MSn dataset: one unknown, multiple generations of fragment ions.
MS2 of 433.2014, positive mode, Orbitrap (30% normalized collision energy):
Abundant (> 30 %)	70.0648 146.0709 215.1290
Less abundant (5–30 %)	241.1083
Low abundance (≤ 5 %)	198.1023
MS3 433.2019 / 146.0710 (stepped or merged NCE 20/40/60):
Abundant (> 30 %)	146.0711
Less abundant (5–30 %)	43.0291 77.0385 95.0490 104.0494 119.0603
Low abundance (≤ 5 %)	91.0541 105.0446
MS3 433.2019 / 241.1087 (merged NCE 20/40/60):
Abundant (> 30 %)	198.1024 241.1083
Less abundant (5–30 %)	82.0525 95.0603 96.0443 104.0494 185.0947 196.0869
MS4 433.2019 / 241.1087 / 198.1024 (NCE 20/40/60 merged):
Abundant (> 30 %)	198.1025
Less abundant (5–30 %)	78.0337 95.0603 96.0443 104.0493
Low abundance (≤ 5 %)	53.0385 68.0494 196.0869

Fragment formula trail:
C20H29N6O3S+, minus C12H21N3O3S gives C8H8N3+
C20H29N6O3S+, minus C7H16N2O2S gives C13H13N4O+, minus CHNO gives C12H12N3+
Anyone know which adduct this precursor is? [M+H]+. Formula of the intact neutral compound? C20H28N6O3S. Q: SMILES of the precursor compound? CCS(=O)(=O)N1CCC(NC(=O)N2CCCC2c2nc(-c3ccccc3)n[nH]2)CC1.
